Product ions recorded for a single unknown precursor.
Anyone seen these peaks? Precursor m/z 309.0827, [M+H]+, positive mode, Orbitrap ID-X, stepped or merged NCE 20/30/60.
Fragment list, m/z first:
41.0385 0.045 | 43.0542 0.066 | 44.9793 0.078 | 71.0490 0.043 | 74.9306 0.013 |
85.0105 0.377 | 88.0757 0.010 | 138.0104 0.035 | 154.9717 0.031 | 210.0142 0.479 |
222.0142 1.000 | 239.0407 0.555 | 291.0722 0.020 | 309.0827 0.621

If [M+H]+ is correct, the neutral compound is 309.0827 - 1.0073 = 308.0754 Da.
Elemental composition C15H17ClN2OS (+1.3 ppm, RDBE 8), picked from 34 formulas within 5 ppm.
Peak-by-peak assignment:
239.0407 C11H12ClN2S+, loss of C4H6O
222.0142 C11H9ClNS+, loss of C4H9NO
210.0142 C10H9ClNS+, loss of C5H9NO
71.0490 C4H7O+, loss of C11H11ClN2S
43.0542 C3H7+, loss of C12H11ClN2OS
41.0385 C3H5+, loss of C12H13ClN2OS
Final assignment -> Azoramide, C15H17ClN2OS, CCCC(=O)NCCc1csc(-c2ccc(Cl)cc2)n1
What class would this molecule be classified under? Thiazoles
